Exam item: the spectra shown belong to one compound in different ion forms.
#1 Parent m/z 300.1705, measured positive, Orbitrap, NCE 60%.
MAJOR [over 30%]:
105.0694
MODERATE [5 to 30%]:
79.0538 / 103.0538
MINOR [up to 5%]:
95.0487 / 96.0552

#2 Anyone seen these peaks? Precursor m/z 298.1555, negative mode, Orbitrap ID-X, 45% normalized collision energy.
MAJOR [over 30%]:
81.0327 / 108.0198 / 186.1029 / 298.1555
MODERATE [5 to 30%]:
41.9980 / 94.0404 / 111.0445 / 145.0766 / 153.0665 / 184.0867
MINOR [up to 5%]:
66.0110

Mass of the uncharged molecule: 299.1632 from 300.1705 as [M+H]+; 299.1628 from 298.1555 as [M-H]-.
{"formula": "C17H21N3O2", "fragments": "from the [M-H]- precursor, 186.1029 C11H12N3-; 184.0867 C11H10N3-; 108.0198 C4H2N3O-; 94.0404 C4H4N3-; 81.0327 C3H3N3-", "smiles": "Cc1cccc(Cn2nccc2NC(=O)C2CCOCC2)c1"}
